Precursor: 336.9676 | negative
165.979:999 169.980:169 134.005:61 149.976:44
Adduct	[M-H]-
Neutral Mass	337.9751
Formula	C14H8ClFN2OS2
Groups	amide, benzene ring, thiophene, thiazole, aryl fluoride, aryl chloride
Smiles	O=C(Nc1ccc(F)cc1Cl)c1cnc(-c2cccs2)s1
Instrument	Bruker timsTOF Pro 2
Collision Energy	40 eV
Ccs	171.6
